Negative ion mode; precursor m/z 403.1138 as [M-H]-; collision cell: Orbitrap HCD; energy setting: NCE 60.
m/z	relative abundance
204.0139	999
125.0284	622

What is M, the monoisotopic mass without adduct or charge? 404.1206. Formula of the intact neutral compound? C20H21FN2O4S. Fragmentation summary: 204.0139 C7H7FNO3S-. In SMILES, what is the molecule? c1ccccc1C(=O)NC1CC2CC1N(S(=O)(=O)c1cc(F)ccc1OC)C2.
